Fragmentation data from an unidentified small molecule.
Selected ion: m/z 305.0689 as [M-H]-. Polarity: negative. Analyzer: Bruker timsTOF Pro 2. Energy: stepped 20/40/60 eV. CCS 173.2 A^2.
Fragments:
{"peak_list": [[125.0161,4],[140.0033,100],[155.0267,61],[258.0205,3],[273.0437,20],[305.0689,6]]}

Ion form [M-H]-; neutral M computed as 305.0689 + 1.0073 = 306.0762.
65 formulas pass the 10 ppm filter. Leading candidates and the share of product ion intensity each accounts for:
C10H16Cl2N6O -0.3 ppm, 100%
C13H11FN4O4 -0.8 ppm, 100%
C14H15N2O4P -2.5 ppm, 100%
C15H15ClN2O3 -3.1 ppm, 100%
C10H12F2N4O5 -4.6 ppm, 100%
Fragment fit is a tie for C15H15ClN2O3 and C10H16Cl2N6O. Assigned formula C15H15ClN2O3 (-3.1 ppm, RDBE 9).
The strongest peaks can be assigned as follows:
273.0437 C14H10ClN2O2-, loss of methanol (CH4O)
155.0267 C8H8ClO-, loss of C7H6N2O2
140.0033 C7H5ClO-, loss of C8H9N2O2
125.0161 C7H6Cl-, loss of C8H8N2O3
Pieces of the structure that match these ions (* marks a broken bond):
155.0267 *Cc1cc(Cl)ccc1OC
140.0033 *c1cc(Cl)ccc1OC
125.0161 *Cc1cc(Cl)ccc1*
Conclusion: 2-(5-chloro-2-methoxyphenyl)-N-(6-methoxypyridin-3-yl)acetamide, C15H15ClN2O3, COc1ccc(NC(=O)Cc2cc(Cl)ccc2OC)cn1.
